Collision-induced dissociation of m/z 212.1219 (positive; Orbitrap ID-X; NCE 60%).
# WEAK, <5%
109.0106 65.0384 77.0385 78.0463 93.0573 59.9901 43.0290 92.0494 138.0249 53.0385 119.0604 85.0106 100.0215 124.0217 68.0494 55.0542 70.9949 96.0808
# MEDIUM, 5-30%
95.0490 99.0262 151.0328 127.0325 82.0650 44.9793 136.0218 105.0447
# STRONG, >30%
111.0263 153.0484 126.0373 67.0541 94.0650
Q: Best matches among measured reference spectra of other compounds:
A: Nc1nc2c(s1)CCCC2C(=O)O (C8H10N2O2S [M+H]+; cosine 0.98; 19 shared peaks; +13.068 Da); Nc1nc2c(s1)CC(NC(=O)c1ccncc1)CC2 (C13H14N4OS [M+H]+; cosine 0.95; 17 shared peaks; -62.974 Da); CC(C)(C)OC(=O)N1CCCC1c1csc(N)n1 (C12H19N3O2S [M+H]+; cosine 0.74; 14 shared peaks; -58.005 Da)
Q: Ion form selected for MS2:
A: [M+H]+
Q: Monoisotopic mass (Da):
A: 211.1143
Q: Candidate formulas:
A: C10H17N3S (+1.4 ppm), C9H19ClFNO (+3.3 ppm), C7H18FN3OS (-4.0 ppm), C8H19FNO2P (+4.2 ppm)
Q: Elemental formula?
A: C10H17N3S
Q: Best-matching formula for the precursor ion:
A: C10H18N3S+
Q: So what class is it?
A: Organonitrogen compounds / Amines
Q: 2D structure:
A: CCCNC1CCc2nc(N)sc2C1
